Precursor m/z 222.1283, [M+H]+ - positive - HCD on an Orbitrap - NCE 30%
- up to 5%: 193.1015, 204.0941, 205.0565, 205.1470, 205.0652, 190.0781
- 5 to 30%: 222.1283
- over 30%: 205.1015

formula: C16H15N
precursor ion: C16H16N+
fragments: 205.1015 C16H13+
class: Benzenoids / Dibenzocycloheptenes
smiles: c1ccc2c(c1)CC1NC2(C)c2ccccc21
